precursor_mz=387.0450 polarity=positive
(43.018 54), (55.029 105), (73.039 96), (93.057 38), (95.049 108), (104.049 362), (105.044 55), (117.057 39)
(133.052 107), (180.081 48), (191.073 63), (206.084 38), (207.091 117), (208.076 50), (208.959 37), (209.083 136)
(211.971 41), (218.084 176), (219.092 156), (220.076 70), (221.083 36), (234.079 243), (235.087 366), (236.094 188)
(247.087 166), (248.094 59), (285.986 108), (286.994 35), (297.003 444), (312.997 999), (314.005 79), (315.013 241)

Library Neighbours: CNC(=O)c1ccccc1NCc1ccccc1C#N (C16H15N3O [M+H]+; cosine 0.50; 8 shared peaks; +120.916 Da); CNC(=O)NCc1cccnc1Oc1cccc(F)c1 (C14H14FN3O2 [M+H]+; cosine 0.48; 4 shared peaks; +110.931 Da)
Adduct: [M+H]+
Neutral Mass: 386.0378
Formula: C17H15BrN4O2
Smiles: NNC(=O)COc1ccc(Br)cc1-c1ccnn1-c1ccccc1
Instrument: Orbitrap ID-X
Collision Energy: NCE 60%
